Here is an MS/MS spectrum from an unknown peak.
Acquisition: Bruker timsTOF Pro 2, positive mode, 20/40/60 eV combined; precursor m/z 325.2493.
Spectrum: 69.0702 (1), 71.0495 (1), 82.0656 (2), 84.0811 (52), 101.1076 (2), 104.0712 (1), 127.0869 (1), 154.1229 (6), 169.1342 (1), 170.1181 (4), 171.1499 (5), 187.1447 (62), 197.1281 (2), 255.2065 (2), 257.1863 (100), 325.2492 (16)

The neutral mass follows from [M+H]+ as 325.2493 - 1.0073 = 324.2420 Da.
Filtering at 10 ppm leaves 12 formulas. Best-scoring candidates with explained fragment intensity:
C18H32N2O3 +2.3 ppm, 100%
C12H33N6O2P +5.4 ppm, 94%
C11H29FN8O2 +7.0 ppm, 94%
Most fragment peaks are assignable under C18H32N2O3, so it is kept (+2.3 ppm, RDBE 4).
Sub-formulas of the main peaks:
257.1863 C13H25N2O3+, loss of C5H8
187.1447 C9H19N2O2+, loss of C9H14O
171.1499 C9H19N2O+, loss of C9H14O2
170.1181 C9H16NO2+, loss of C9H17NO
154.1229 C9H16NO+, loss of C9H17NO2
84.0811 C5H10N+, loss of C13H23NO3; tetrahydropyridinium (piperidine type)
Fragment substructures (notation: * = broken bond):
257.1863 *OC(CC)C(=O)NC1CCN(C(=O)CCC)CC1
187.1447 *OC(CC)C(=O)NC1CCN(*)CC1
171.1499 *NC1CCN(C(=O)CCC)CC1
170.1181 *NC(=O)C(CC)OC1CCCC1
Identity: N-(1-butanoylpiperidin-4-yl)-2-(cyclopentyloxy)butanamide, C18H32N2O3, structure CCCC(=O)N1CCC(NC(=O)C(CC)OC2CCCC2)CC1.
